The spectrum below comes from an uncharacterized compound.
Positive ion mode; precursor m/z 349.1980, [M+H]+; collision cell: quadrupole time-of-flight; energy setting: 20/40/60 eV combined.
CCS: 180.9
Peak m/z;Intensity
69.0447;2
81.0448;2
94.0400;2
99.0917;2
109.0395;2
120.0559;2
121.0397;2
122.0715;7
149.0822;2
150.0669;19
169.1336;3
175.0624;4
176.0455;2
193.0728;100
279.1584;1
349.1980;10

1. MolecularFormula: C16H24N6O3
2. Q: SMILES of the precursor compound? CC(C)C(=O)N1CCN(Cc2nc3c(c(=O)[nH]c(=O)n3C)n2C)CC1
